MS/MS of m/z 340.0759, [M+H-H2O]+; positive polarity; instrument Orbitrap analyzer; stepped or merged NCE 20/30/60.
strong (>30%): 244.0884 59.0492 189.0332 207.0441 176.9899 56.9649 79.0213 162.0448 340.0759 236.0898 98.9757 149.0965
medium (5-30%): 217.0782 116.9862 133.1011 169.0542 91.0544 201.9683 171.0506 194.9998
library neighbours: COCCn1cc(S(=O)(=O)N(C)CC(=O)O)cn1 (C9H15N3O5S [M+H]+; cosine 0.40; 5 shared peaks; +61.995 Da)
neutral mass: 357.0795
candidate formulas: C14H16FN3O5S (-0.8 ppm), C14H19ClF3NO2S (+4.1 ppm), C9H20ClN7O2S2 (-4.6 ppm); 57 CHNOPSFCl formulas within 5 ppm
formula: C14H16FN3O5S
fragments: 91.0544 C7H7+, 59.0492 C3H7O+
smiles: COCCn1cc(S(=O)(=O)Nc2c(F)ccc(C)c2C(=O)O)cn1
name: 3-fluoro-2-[1-(2-methoxyethyl)-1H-pyrazole-4-sulfonamido]-6-methylbenzoic acid
